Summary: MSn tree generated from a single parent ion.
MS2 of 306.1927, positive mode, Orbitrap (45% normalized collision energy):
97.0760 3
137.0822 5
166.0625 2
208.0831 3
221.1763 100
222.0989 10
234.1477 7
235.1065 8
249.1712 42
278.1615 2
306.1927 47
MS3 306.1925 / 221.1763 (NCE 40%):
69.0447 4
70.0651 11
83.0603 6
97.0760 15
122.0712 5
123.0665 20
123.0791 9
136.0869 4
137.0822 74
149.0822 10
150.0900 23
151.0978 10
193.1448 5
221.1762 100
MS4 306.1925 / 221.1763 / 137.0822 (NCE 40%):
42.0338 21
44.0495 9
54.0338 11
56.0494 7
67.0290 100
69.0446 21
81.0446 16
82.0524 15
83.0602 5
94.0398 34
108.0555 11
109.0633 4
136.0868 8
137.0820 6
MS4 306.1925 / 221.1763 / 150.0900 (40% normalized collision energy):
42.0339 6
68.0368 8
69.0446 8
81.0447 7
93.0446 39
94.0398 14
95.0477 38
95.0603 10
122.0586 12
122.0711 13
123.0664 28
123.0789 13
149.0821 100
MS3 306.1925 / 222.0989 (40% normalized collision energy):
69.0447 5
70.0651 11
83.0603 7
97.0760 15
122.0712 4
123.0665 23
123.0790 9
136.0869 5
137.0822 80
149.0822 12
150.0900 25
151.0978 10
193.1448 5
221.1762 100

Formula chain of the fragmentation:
C15H24N5O2+, minus C6H12 gives C9H12N5O2+
- Which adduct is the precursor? [M+H]+
- Best-fit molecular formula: C15H23N5O2
- Assigned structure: CCCCCN1CCCn2c1nc1c2c(=O)n(C)c(=O)n1C
